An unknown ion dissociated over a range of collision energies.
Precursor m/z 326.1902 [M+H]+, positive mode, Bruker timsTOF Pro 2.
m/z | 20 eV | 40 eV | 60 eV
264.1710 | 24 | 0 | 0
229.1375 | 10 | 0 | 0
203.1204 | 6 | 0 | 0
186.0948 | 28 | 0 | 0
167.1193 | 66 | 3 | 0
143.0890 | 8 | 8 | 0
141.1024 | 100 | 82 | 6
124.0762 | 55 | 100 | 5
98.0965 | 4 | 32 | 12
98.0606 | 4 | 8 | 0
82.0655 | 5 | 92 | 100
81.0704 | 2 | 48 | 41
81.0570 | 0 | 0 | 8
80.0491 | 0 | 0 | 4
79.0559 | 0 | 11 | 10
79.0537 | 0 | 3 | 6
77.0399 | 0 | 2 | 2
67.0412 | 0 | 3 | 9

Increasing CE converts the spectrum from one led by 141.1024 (C7H13N2O+) to one led by 82.0655 (C5H8N+).
1. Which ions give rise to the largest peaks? 264.1710 C14H22N3O2+; 186.0948 C9H16NOS+; 167.1193 C9H15N2O+; 141.1024 C7H13N2O+; 124.0762 C7H10NO+; 98.0965 C6H12N+; 82.0655 C5H8N+; 81.0704 C6H9+
2. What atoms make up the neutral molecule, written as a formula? C16H27N3O2S
3. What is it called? 3-[1-(3,5-dimethyl-1,2-oxazol-4-yl)ethyl]-1-[3-(ethylsulfanyl)cyclohexyl]urea
4. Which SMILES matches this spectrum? C(=O)(NC1CCCC(SCC)C1)NC(C)c1c(C)noc1C
